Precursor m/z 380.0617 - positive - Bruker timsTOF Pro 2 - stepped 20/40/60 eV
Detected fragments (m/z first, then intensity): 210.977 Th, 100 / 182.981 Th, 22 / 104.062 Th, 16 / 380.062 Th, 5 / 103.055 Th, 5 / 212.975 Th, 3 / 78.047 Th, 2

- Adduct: [M+H]+
- Neutral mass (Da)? 379.0532
- Precursor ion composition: C16H19BrN3O3+
- Main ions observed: 210.977 C9H8BrO+, 182.981 C8H8Br+, 104.062 C8H8+, 103.055 C8H7+
- Looking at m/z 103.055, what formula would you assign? C8H7+
- Lost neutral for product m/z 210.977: C7H11N3O2
- Elemental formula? C16H18BrN3O3
- Output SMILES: Cc1cc(C)c(Br)c(C(=O)N2CC(O)CC2c2nc(C)no2)c1
